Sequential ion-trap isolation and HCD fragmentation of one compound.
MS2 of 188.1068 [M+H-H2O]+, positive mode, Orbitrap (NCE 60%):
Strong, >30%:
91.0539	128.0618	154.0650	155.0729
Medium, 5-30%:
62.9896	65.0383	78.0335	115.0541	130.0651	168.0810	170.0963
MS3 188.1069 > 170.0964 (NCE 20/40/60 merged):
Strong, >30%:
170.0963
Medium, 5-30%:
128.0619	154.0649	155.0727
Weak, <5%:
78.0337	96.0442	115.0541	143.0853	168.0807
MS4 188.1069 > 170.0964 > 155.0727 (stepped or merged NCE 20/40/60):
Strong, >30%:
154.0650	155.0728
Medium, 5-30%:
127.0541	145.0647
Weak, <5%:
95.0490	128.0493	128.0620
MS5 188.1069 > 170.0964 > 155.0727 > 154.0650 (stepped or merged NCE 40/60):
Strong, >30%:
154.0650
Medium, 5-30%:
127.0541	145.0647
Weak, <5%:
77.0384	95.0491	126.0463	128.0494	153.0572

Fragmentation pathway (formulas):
C12H14NO+ -(H2O)-> C12H12N+ -(CH3)-> C11H9N+ -(H)-> C11H8N+
{"formula": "C12H15NO2", "smiles": "Cc1ccc(N2CCCC2)c(C(=O)O)c1"}
